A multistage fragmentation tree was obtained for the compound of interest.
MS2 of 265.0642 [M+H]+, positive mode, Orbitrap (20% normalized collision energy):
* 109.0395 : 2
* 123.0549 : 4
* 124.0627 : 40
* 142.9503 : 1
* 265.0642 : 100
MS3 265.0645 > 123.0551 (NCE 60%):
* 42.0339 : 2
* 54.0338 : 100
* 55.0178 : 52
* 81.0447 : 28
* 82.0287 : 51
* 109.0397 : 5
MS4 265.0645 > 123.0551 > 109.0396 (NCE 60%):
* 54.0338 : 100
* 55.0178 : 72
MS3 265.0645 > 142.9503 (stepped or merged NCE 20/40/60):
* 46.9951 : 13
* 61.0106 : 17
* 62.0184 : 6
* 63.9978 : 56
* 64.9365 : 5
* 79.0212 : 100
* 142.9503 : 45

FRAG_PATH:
C12H13N2O3S+ -(C6H6O2S)-> C6H7N2O+ -(CH2)-> C5H5N2O+
1. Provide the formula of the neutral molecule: C12H12N2O3S
2. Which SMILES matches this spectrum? c1cccc(S(=O)(=O)Nc2ccc(OC)nc2)c1
3. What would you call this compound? N-(6-methoxy-3-pyridinyl)benzenesulfonamide
